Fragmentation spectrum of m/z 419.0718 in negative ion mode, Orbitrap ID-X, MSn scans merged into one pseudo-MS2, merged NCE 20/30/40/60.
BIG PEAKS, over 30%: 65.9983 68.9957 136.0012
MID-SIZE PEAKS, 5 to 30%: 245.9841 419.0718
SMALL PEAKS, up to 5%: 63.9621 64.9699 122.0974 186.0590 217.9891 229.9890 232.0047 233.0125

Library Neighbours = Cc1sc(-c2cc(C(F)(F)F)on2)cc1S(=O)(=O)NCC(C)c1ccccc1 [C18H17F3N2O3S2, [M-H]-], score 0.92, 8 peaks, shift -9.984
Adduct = [M-H]-
Formula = C17H19F3N2O3S2
Fragments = 136.0012 C4HF3NO-, 122.0974 C8H12N-, 68.9957 CF3-, 65.9983 C3NO-, 64.9699 HO2S-
Rdbe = 8
Smiles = Cc1sc(-c2cc(C(F)(F)F)on2)cc1S(=O)(=O)NCCC1=CCCCC1
Name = N-[2-(CYCLOHEX-1-EN-1-YL)ETHYL]-2-METHYL-5-[5-(TRIFLUOROMETHYL)-1,2-OXAZOL-3-YL]THIOPHENE-3-SULFONAMIDE
